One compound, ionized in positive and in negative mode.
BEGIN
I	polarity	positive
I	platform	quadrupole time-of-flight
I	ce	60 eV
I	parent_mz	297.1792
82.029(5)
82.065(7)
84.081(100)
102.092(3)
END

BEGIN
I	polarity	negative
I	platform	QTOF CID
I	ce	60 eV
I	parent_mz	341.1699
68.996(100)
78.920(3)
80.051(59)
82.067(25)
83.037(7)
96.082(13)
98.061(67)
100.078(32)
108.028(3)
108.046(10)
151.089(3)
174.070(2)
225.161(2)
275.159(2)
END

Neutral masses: 296.1719 from 297.1792 as [M+H]+, 296.1717 from 341.1699 as [M+HCOO]-.
{"formula": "C13H23F3N2O2", "fragments": "from the [M+H]+ precursor, 84.081 C5H10N+; 82.065 C5H8N+; 82.029 C4H4NO+", "smiles": "CC(C)(C)CC(NC(=O)N1CCCC(O)C1)C(F)(F)F"}
